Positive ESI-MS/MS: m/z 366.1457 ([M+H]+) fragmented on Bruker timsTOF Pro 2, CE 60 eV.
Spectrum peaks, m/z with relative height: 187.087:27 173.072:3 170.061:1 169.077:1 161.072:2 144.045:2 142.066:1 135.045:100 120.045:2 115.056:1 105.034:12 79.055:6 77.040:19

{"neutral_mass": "365.1376", "precursor_ion": "C20H20N3O4+", "fragments": "187.087 C11H11N2O+; 135.045 C8H7O2+; 77.040 C6H5+", "diagnostic_ions": "135.045 = methylenedioxybenzyl or methoxybenzoyl; 77.040 = phenyl", "formula": "C20H19N3O4", "rdbe": "13", "groups": "amide, benzene ring, pyrimidine", "smiles": "O=C(CCCc1nc2ccccc2c(=O)[nH]1)NCc1ccc2c(c1)OCO2"}
